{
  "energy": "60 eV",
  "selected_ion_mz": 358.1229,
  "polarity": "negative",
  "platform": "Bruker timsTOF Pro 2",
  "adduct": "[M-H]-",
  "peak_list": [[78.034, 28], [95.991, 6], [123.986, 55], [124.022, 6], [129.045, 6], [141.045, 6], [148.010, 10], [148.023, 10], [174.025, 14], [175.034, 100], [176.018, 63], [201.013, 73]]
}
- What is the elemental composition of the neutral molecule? C18H21N3O3S
- What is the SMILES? CC1(C)CC(NC(=O)c2sccc2NC(=O)c2ccncc2)CCO1
